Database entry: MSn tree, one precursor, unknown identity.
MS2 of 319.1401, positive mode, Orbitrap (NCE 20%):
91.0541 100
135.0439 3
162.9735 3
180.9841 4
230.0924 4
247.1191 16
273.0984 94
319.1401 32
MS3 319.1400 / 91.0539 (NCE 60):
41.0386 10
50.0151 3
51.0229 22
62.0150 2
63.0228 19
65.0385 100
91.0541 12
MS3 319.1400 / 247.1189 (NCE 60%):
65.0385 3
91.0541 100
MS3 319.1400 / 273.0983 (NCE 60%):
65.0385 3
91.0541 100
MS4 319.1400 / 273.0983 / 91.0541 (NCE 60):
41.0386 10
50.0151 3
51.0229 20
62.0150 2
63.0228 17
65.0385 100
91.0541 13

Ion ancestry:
C15H19N4O4+, minus C8H12N4O4 gives C7H7+
C15H19N4O4+, minus C3H4O2 gives C12H15N4O2+
C15H19N4O4+, minus C2H6O gives C13H13N4O3+, minus C6H6N4O3 gives C7H7+
What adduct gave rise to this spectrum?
[M+H]+
Molecular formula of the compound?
C15H18N4O4
Enter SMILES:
CCOC(=O)N(C)c1c(N)n(Cc2ccccc2)c(=O)[nH]c1=O
